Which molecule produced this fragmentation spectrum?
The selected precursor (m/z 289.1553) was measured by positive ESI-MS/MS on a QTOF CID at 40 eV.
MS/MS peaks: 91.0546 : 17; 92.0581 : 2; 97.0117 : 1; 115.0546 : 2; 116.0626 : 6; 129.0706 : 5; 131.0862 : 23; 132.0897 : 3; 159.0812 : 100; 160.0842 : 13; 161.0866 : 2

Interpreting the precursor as [M+H]+ gives M = 289.1553 - 1.0073, i.e. 288.1480 Da.
Within 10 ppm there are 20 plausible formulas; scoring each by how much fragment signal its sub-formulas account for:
C7H22FN6O3P +1.8 ppm, 77%
C16H20N2O3 +2.2 ppm, 91%
C10H21N6O2P +5.8 ppm, 87%
C9H17FN8O2 +7.5 ppm, 90%
Candidate C16H20N2O3 preferred (+2.2 ppm, RDBE 8); candidates such as C9H17FN8O2 achieve the same coverage only with more heteroatom kinds.
Breaking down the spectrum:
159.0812 C11H11O+, loss of C5H10N2O2
131.0862 C10H11+, loss of C6H10N2O3
129.0706 C10H9+, loss of C6H12N2O3
116.0626 C9H8+, loss of C7H13N2O3
91.0546 C7H7+, loss of C9H14N2O3; benzyl/tropylium
Portions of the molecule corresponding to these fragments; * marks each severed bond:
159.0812 *C(=O)c1ccc2c(c1)CCCC2
131.0862 *c1ccc2c(c1)CCCC2
129.0706 *c1ccc2c(c1)CCCC2
Correct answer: NC(=O)C1CN(C(=O)c2ccc3c(c2)CCCC3)CCO1 with formula C16H20N2O3
